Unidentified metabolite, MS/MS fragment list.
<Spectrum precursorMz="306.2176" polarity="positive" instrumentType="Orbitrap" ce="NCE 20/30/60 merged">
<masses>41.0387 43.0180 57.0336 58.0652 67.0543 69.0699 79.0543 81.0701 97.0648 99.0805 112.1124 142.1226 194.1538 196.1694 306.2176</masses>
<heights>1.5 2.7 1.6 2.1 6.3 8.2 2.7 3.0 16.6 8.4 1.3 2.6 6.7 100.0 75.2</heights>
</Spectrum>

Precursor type [M+H]+; M(neutral) = 306.2176 - 1.0073 = 305.2103 Da.
With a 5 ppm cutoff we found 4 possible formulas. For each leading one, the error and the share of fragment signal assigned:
C17H27N3O2 0.0 ppm, 100%
C10H27N9S -2.3 ppm, 15%
C12H28ClN7 +2.8 ppm, 14%
C14H28FN3O3 -3.8 ppm, 94%
The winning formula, C17H27N3O2, shows a 0.0 ppm deviation and RDBE 6.
Here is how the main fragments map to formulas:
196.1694 C12H22NO+, loss of C5H6N2O
194.1538 C12H20NO+, loss of C5H8N2O
99.0805 C6H11O+, loss of C11H17N3O
97.0648 C6H9O+, loss of C11H19N3O
81.0701 C6H9+, loss of C11H19N3O2
69.0699 C5H9+, loss of C12H19N3O2
67.0543 C5H7+, loss of C12H21N3O2
Fragment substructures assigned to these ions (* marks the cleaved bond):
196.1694 *CC1CCCN(CC2CCOCC2)C1
194.1538 *CC1CCCN(CC2CCOCC2)C1
99.0805 *CC1CCOCC1
97.0648 *CC1CCOCC1
What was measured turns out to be Cc1cnc(OCC2CCCN(CC3CCOCC3)C2)nc1, i.e. C17H27N3O2.
